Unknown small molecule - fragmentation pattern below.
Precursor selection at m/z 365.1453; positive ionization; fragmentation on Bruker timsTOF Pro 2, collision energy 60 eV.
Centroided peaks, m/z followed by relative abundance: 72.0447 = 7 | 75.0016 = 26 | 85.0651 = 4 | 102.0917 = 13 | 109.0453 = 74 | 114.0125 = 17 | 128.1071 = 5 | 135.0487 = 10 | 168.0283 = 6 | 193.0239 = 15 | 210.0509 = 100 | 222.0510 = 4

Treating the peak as [M+H]+ leaves a neutral of 365.1453 - 1.0073 = 364.1380 Da.
Entry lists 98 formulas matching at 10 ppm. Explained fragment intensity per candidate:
C14H22F2N4O3S -0.1 ppm, 100%
C15H26FN2O3PS -1.5 ppm, 100%
C16H26ClFN2O2S -2.0 ppm, 95%
C17H21FN4O2S +3.0 ppm, 100%
The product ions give C17H21FN4O2S and C14H22F2N4O3S the same support; formula: C17H21FN4O2S (+3.0 ppm, RDBE 9).
Candidate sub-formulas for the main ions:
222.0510 C10H9FN3S+, loss of C7H13NO2
210.0509 C9H9FN3S+, loss of C8H13NO2
193.0239 C9H6FN2S+, loss of C8H16N2O2
128.1071 C7H14NO+, loss of C10H8FN3OS
114.0125 C3H4N3S+, loss of C14H18FNO2
109.0453 C7H6F+, loss of C10H16N4O2S; fluorobenzyl
102.0917 C5H12NO+, loss of C12H10FN3OS
85.0651 C5H9O+, loss of C12H13FN4OS
72.0447 C3H6NO+, loss of C14H16FN3OS
Observed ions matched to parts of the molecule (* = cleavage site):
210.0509 *Nc1nnc(Cc2cccc(F)c2)s1
193.0239 *c1nnc(Cc2cccc(F)c2)s1
128.1071 *CCNC(=O)C(C)(C)C
114.0125 *Cc1nnc(N*)s1
The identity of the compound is CC(C)(C)C(=O)NCCC(=O)Nc1nnc(Cc2cccc(F)c2)s1, formula C17H21FN4O2S.
